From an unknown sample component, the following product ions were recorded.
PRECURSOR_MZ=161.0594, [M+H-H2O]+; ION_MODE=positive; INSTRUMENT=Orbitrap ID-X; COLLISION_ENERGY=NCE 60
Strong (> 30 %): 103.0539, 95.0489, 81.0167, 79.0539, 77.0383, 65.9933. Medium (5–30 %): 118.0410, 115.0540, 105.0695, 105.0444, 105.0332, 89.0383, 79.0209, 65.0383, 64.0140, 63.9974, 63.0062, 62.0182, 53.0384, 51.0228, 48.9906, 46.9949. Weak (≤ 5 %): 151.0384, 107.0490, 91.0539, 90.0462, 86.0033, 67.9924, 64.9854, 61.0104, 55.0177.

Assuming [M+H-H2O]+, subtracting the adduct gives 161.0594 + 17.0033 = 178.0627 Da for the neutral.
Filtering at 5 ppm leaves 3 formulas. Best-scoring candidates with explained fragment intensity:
C10H10O3 -1.7 ppm, 61%
C5H11ClN4O +3.1 ppm, 7%
Alternative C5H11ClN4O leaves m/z 95.0489 unexplained; C10H10O3 annotates it as C6H7O+.
Fragment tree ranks C10H10O3 first (-1.7 ppm, RDBE 6).
The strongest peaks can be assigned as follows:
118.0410 C8H6O+, loss of C2H3O
115.0540 C9H7+, loss of formic acid (or H2O + CO) (CH2O2)
105.0695 C8H9+, loss of C2O2
105.0332 C7H5O+, loss of C3H4O; benzoyl
103.0539 C8H7+, loss of C2H2O2
95.0489 C6H7O+, loss of C4H2O
89.0383 C7H5+, loss of C3H4O2
79.0539 C6H7+, loss of C4H2O2
77.0383 C6H5+, loss of C4H4O2; phenyl
Proposed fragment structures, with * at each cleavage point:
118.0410 *c1cccc2c1OCC2*
The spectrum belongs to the C10H10O3 compound c1cc(C(=O)O)c2c(c1)C(C)CO2.
